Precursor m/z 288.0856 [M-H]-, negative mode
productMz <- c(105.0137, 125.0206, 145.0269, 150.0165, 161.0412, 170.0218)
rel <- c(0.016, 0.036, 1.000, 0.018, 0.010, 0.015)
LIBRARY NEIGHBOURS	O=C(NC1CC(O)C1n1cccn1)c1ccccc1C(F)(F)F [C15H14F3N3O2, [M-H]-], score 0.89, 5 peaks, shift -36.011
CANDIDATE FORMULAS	C13H14F3NO3 (+1.0 ppm), C6H14F3N7OS (-1.3 ppm), C11H16F5NS (+1.8 ppm); 37 CHNOPSFCl formulas within 10 ppm
FORMULA	C13H14F3NO3
FRAGMENTS	145.0269 C7H4F3-; 125.0206 C7H3F2-
SMILES	COC(=O)C(C)(C)NC(=O)c1ccc(C(F)(F)F)cc1
INSTRUMENT	Bruker timsTOF Pro 2
COLLISION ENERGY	60 eV
CCS	162.8
